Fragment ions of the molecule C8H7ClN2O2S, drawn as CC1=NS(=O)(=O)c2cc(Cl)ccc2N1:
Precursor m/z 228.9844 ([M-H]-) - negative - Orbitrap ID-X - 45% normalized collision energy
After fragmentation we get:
+++ over 30%: m/z 125.0034,129.0455,140.9983,165.0222,228.9835
++ 5 to 30%: m/z 188.9649
